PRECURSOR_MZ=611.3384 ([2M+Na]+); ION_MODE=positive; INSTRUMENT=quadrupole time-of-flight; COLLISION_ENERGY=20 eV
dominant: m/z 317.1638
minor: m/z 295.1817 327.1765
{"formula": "C19H22N2O"}
